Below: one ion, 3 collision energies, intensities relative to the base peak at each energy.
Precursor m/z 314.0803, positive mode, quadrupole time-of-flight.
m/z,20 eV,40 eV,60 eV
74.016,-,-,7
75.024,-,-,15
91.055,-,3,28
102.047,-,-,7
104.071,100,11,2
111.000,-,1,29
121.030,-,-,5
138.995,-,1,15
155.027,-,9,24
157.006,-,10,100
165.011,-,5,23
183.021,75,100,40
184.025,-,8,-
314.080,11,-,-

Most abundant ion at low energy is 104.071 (C4H10NO2+); at high energy it is 157.006 (C7H6ClO2+).
Precursor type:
[M+H]+
Top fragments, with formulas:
183.021 C9H8ClO2+, 165.011 C9H6ClO+, 157.006 C7H6ClO2+, 155.027 C8H8ClO+, 138.995 C7H4ClO+, 111.000 C6H4Cl+, 104.071 C4H10NO2+, 91.055 C7H7+
What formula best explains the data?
C14H16ClNO5
Which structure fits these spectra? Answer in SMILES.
CCN(CC(=O)O)C(=O)Cc1cc(Cl)c2c(c1)OCCO2
